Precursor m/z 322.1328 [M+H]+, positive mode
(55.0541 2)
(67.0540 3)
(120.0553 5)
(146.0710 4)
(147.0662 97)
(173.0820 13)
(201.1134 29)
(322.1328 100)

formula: C14H19N5O2S
groups: sulfonamide, piperidine, pyrazole
smiles: O=S(=O)(NC1CCN(c2nccn3nccc23)CC1)C1CC1
instrument: Orbitrap ID-X
collision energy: stepped or merged NCE 20/45/60
